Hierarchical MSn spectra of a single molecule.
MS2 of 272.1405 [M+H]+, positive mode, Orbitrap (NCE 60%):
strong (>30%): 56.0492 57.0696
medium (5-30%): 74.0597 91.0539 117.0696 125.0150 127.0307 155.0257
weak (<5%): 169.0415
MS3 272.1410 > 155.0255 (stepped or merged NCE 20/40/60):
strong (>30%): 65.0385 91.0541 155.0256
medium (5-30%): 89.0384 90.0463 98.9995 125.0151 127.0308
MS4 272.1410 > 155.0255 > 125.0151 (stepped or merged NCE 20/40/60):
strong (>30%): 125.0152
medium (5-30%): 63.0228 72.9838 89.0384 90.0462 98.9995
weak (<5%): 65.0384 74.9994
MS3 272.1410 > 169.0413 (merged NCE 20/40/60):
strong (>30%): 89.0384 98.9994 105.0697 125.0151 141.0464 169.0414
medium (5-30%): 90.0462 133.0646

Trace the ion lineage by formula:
C14H23ClNO2+ -(C6H15NO)-> C8H8ClO+ -(CH2O)-> C7H6Cl+
C14H23ClNO2+ -(C5H13NO)-> C9H10ClO+
1. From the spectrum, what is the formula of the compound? C14H22ClNO2
2. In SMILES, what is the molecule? c1cc(C)cc(OCC(O)CNC(C)(C)C)c1Cl
3. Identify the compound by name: Bupranolol
